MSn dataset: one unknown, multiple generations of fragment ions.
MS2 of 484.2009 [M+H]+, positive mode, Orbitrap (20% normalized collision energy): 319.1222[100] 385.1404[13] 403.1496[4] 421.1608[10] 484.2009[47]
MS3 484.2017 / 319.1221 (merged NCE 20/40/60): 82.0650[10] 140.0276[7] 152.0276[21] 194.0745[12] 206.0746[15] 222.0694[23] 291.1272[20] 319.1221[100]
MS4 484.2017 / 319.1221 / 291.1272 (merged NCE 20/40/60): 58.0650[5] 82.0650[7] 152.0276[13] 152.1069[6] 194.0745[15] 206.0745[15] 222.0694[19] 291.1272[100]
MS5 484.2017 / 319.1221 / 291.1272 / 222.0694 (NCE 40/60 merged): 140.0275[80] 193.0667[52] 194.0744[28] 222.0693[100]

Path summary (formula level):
C24H30N5O4S+, minus C9H11NO2 gives C15H19N4O2S+, minus CO gives C14H19N4OS+, minus C4H7N gives C10H12N3OS+
formula: C24H29N5O4S
smiles: CCOC(=O)c1ccc(NC(=O)CSc2cc(N3CCC(C(=O)NC4CC4)CC3)ncn2)cc1
name: ETHYL 4-[2-({6-[4-(CYCLOPROPYLCARBAMOYL)PIPERIDIN-1-YL]PYRIMIDIN-4-YL}SULFANYL)ACETAMIDO]BENZOATE
